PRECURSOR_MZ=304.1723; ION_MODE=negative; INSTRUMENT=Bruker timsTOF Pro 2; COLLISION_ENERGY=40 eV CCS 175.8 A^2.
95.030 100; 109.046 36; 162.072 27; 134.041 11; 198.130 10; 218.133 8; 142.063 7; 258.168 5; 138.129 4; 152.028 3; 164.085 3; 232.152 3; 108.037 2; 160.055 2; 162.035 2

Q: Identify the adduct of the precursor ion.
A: [M-H]-
Q: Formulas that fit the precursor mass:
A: C18H24FNO2 (+1.5 ppm), C18H27NOS (-5.8 ppm), C16H23F4N (+9.5 ppm); 13 CHNOPSFCl formulas within 10 ppm
Q: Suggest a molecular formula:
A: C18H24FNO2
Q: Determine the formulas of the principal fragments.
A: 258.168 C17H21FN-, 218.133 C14H17FN-, 162.072 C10H9FN-, 152.028 C8H5FO2-, 138.129 C9H16N-, 134.041 C8H5FN-, 109.046 C7H6F-, 95.030 C6H4F-
Q: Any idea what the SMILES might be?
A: CC1CCC(N(Cc2ccc(F)cc2C(=O)O)C2CC2)CC1
